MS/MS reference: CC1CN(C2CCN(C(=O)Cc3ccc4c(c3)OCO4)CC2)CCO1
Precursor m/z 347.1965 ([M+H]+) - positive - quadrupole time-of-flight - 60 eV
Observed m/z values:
strong (>30%): 135.045 [C8H7O2+]
medium (5-30%): 77.039 [C6H5+] 79.055 [C6H7+] 84.081 [C5H10N+] 105.034 [C7H5O+]
weak (<5%): 102.091 [C5H12NO+]
Ion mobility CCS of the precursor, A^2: 172.7
